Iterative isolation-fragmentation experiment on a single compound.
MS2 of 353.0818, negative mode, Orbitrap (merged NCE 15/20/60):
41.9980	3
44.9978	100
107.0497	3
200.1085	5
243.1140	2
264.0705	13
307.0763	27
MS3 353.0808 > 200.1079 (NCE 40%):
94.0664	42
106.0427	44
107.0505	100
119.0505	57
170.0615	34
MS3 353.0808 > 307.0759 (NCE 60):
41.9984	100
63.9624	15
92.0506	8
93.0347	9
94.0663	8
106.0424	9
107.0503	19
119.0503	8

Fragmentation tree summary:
C15H17N2O6S- -(C2H3NO5S)-> C13H14NO-
C15H17N2O6S- -(CH2O2)-> C14H15N2O4S-
ADDUCT	[M+HCOO]-
FORMULA	C14H16N2O4S
SMILES	C12C3NC(=O)N(C)C1(CCCS2(=O)=O)Oc1ccccc13
